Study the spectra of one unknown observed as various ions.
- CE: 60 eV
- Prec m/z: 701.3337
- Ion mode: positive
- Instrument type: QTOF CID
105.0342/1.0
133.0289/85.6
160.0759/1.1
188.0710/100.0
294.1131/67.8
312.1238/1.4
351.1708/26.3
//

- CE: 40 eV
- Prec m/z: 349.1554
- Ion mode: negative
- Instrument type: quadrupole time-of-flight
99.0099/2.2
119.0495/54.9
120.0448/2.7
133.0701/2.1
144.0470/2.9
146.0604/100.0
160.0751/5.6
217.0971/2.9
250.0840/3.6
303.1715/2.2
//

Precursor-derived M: 350.1632 from 701.3337 as [2M+H]+; 350.1627 from 349.1554 as [M-H]-.
1. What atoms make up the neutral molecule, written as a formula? C21H22N2O3
2. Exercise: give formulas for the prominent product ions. from the [M-H]- precursor, 250.0840 C16H12NO2-; 160.0751 C10H10NO-; 146.0604 C9H8NO-; 119.0495 C8H7O-
3. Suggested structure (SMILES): O(C)c1cccc2c1CN(C(=O)c1cccc(C(=O)NC3CC3)c1)CC2
